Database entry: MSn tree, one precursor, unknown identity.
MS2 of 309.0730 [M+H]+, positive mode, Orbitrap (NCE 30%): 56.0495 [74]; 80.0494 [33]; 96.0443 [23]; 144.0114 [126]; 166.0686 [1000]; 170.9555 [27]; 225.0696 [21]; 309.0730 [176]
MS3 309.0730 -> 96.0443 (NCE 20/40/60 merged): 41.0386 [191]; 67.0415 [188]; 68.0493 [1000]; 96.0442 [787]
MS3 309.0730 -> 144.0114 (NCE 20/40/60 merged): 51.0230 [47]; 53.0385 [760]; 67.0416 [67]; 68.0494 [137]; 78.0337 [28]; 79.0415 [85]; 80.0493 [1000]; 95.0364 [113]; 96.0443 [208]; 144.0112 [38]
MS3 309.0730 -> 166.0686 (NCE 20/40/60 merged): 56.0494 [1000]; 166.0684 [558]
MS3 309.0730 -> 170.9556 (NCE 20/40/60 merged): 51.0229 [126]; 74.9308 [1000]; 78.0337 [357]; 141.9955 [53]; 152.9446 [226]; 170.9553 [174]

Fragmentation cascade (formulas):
C14H17N2O2S2+ -(C9H11NS)-> C5H6NO2S+
C14H17N2O2S2+ -(C5H5NO2S)-> C9H12NS+
Formula: C14H16N2O2S2
Smiles: c1sccc1C1CCN(S(=O)(=O)c2cccnc2)CC1
